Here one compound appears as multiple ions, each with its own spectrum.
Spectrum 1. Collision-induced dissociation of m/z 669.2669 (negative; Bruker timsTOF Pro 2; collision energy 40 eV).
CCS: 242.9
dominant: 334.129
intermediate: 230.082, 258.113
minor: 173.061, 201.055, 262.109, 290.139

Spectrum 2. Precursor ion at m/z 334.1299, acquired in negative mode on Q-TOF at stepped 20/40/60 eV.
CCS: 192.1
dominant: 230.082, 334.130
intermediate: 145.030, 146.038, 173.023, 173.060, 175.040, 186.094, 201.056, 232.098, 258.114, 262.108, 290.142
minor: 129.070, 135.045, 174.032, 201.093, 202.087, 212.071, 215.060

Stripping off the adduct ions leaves 335.1371 from 669.2669 as [2M-H]-, 335.1372 from 334.1299 as [M-H]-.
{"formula": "C17H21NO6", "fragments": "from the [2M-H]- precursor, 334.129 C17H20NO6-, 258.113 C15H16NO3-, 230.082 C13H12NO3-", "name": "2-{1-[2-(2,3-dihydro-1,4-benzodioxin-6-yl)cyclopropyl]-N-(2-methoxyethyl)formamido}acetic acid", "smiles": "COCCN(CC(=O)O)C(=O)C1CC1c1ccc2c(c1)OCCO2"}
